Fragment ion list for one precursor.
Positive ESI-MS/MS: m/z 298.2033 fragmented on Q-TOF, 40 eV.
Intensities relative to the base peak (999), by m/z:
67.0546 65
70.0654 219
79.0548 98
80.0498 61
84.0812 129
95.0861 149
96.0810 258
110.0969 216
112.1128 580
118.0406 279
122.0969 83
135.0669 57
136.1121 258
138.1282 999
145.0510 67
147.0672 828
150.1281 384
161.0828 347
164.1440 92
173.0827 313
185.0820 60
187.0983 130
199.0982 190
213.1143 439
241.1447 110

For [M+H]+ the neutral molecule weighs 298.2033 - 1.0073 = 297.1960.
The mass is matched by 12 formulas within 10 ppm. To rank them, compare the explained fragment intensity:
C17H23N5 +2.3 ppm, 100%
C16H27NO4 +6.8 ppm, 76%
C16H28ClN3 -3.9 ppm, 63%
In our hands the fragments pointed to C17H23N5: +2.3 ppm, RDBE 9.
Main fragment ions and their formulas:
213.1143 C12H13N4+, loss of C5H11N
173.0827 C9H9N4+, loss of C8H15N
161.0828 C8H9N4+, loss of C9H15N
150.1281 C10H16N+, loss of C7H8N4
147.0672 C7H7N4+, loss of C10H17N
138.1282 C9H16N+, loss of C8H8N4
136.1121 C9H14N+, loss of C8H10N4
118.0406 C6H4N3+, loss of C11H20N2
112.1128 C7H14N+, loss of C10H10N4
Matched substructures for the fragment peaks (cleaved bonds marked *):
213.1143 *CC1CN(c2ccc(C#N)c(N)n2)CCC1*
173.0827 *CCN(C*)c1ccc(C#N)c(N)n1
118.0406 *c1ccc(C#N)c(N)n1
The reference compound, N#Cc1ccc(N2CCC3C(CCCN3C3CC3)C2)nc1N, has the formula C17H23N5.
Remember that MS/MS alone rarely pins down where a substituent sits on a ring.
